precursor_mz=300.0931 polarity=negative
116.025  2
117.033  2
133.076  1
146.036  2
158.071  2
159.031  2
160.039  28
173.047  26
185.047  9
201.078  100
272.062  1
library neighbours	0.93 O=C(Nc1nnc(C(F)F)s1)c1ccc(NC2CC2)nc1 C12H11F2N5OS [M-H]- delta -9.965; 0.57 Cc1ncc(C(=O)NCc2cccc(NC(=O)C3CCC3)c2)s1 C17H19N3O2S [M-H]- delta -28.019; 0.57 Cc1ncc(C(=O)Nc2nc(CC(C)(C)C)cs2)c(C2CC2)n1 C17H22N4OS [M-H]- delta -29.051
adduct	[M-H]-
formula	C14H15N5OS
smiles	O=C(Nc1nnc(C2CC2)s1)c1ccc(NC2CC2)nc1
instrument	Bruker timsTOF Pro 2
collision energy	40 eV
ccs	179.2
